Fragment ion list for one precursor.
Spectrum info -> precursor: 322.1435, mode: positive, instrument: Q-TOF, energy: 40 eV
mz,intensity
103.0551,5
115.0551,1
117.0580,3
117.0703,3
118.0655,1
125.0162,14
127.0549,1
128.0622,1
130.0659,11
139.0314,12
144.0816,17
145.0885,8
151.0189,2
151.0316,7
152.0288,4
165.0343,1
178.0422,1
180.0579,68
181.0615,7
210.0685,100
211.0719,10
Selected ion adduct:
[M+H]+
Neutral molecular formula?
C15H20ClN5O
Best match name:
2-(2-chlorophenyl)-4-[(1-propyl-1H-1,2,3,4-tetrazol-5-yl)methyl]morpholine
Deduced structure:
CCCn1nnnc1CN1CCOC(c2ccccc2Cl)C1
